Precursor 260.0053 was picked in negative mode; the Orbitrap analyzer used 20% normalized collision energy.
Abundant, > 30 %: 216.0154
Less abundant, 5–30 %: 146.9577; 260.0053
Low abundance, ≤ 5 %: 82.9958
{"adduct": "[M-H]-", "neutral_mass": "261.0129", "candidate_formulas": "C11H10Cl2FNO (+0.9 ppm), C9H11NO4S2 (-1.4 ppm), C8H7NO9 (+1.9 ppm), C8H6F2N3O3P (+4.2 ppm), C8H9FN3O2PS (-4.4 ppm); 16 CHNOPSFCl formulas within 5 ppm", "formula": "C9H11NO4S2", "precursor_ion": "C9H10NO4S2-", "fragments": "216.0154 C8H10NO2S2-; 146.9577 C4H3O2S2-", "class": "Thiophenes / Thiophene carboxylic acids and derivatives", "smiles": "O=C(O)c1cc(S(=O)(=O)N2CCCC2)cs1"}
